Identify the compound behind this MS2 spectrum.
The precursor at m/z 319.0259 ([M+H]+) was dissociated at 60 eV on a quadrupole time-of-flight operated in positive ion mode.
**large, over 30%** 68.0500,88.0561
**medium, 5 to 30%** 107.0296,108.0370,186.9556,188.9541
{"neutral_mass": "318.0179", "precursor_ion": "C12H14BrF2N2O+", "fragments": "186.9556 C7H5BrF+, 108.0370 C7H5F+, 107.0296 C7H4F+, 88.0561 C4H7FN+, 68.0500 C4H6N+", "formula": "C12H13BrF2N2O", "rdbe": "6", "groups": "amide, secondary amine, benzene ring, pyrrolidine, aryl fluoride, aryl bromide", "smiles": "O=C(NCc1cc(Br)ccc1F)C1CC(F)CN1", "name": "(2R,4S)-N-[(5-bromo-2-fluorophenyl)methyl]-4-fluoropyrrolidine-2-carboxamide"}
